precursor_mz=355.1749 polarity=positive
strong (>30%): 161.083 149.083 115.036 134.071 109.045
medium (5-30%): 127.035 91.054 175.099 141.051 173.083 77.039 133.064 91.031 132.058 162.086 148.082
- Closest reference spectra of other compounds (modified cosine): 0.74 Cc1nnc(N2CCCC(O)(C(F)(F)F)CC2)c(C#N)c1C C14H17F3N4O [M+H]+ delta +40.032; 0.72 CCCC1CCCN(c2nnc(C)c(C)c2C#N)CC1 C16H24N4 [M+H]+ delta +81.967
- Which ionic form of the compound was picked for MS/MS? [M+H]+
- Candidate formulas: C12H19FN10O2 (-0.1 ppm), C14H31ClN4S2 (-0.7 ppm), C17H21F3N4O (+2.5 ppm), C19H27FO3S (+3.2 ppm), C11H23FN6O6 (+3.7 ppm); 51 CHNOPSFCl formulas within 10 ppm
- Which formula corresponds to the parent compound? C17H21F3N4O
- Suggested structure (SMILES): Cc1nnc(N2CCC(C(F)(F)F)C3(CCOCC3)C2)c(C#N)c1C
- MS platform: Bruker timsTOF Pro 2
- Energy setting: 60 eV
- Collision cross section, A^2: 174.9
